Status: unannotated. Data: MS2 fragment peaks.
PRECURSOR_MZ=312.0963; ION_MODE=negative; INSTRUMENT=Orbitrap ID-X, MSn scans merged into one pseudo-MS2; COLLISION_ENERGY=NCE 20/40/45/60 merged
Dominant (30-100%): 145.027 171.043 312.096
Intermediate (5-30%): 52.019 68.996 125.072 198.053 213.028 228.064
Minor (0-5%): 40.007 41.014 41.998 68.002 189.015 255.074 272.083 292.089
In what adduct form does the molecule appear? [M-H]-. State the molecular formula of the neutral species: C14H14F3N3O2. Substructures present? benzene ring; pyrimidine; trifluoromethyl. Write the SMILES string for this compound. Cn1c(NCc2cccc(C(F)(F)F)c2)cc(=O)n(C)c1=O.
